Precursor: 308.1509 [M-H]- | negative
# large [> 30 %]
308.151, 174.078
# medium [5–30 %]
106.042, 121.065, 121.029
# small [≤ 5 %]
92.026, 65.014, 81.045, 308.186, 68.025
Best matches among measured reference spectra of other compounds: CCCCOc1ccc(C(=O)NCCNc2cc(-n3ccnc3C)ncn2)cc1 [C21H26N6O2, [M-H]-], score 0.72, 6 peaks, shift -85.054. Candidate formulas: C13H24FNO6 (-1.9 ppm), C9H20F5N5O (-2.0 ppm), C17H19N5O (-2.5 ppm), C11H24ClN5O3 (+4.6 ppm); 11 CHNOPSFCl formulas within 5 ppm. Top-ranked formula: C17H19N5O. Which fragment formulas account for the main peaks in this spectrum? 174.078 C8H8N5-, 121.065 C8H9O-, 92.026 C4H2N3-. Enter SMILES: COc1cccc(CCNc2cc(-n3ccnc3C)ncn2)c1. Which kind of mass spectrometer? Orbitrap ID-X. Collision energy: NCE 20/45/60 merged.
